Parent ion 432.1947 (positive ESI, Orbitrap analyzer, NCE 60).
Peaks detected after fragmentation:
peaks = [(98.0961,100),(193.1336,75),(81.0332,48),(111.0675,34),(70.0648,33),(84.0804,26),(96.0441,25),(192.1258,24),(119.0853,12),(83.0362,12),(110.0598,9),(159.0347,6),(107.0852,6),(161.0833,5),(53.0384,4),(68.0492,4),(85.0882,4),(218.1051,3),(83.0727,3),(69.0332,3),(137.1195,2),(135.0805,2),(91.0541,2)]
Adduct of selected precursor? [M+H]+. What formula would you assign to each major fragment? 193.1336 C11H17N2O+, 192.1258 C11H16N2O+, 111.0675 C6H9NO+, 98.0961 C6H12N+, 96.0441 C5H6NO+, 84.0804 C5H10N+, 81.0332 C5H5O+, 70.0648 C4H8N+. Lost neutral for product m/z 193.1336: C11H13NO3S. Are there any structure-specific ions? 84.0804 = tetrahydropyridinium (piperidine type). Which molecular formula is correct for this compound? C22H29N3O4S. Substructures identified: amide; tertiary amine; pyridine; piperidine; furan. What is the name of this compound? lafutidine. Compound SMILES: O=C(C[S+]([O-])Cc1ccco1)NCC=CCOc1cc(CN2CCCCC2)ccn1.
